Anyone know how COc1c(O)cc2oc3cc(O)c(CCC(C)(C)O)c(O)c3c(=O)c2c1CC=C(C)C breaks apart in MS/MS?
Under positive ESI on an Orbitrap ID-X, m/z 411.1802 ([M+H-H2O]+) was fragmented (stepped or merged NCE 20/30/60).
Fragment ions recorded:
| m/z | rel. int. | ion |
|---|---|---|
| 271.060 | 10 | C15H11O5+ |
| 272.068 | 8 | C15H12O5+ |
| 284.032 | 17 | C15H8O6+ |
| 285.040 | 5 | C15H9O6+ |
| 297.039 | 9 | C16H9O6+ |
| 299.056 | 23 | C16H11O6+ |
| 307.061 | 7 | C18H11O5+ |
| 311.056 | 4 | C17H11O6+ |
| 322.085 | 6 | C19H14O5+ |
| 325.071 | 5 | C18H13O6+ |
| 337.107 | 6 | C20H17O5+ |
| 355.117 | 100 | C20H19O6+ |
| 411.180 | 26 | C24H27O6+ |
